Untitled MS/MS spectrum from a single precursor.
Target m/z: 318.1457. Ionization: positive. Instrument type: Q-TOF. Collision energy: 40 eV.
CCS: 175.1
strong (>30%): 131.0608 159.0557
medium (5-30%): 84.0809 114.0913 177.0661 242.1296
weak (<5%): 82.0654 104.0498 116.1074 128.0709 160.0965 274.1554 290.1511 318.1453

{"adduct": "[M+H]+", "neutral_mass": "317.1376", "formula": "C16H19N3O4", "rdbe": "9", "smiles": "COCC1(C(=O)O)CCCN1C(=O)Cc1c[nH]c2ncccc12"}
